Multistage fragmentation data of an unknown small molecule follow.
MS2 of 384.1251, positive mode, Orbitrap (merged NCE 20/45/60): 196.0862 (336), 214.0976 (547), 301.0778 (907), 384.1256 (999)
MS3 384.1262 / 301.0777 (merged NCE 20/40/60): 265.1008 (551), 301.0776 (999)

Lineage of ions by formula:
C19H23NNaO4S+, minus C3H8NaO gives C16H15NO3S+
1. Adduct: [M+Na]+
2. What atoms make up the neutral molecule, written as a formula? C19H23NO4S
3. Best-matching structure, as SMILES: CCOC(=O)c1c(N2C(=O)C3CC(C)=C(C)CC3C2=O)sc(C)c1C
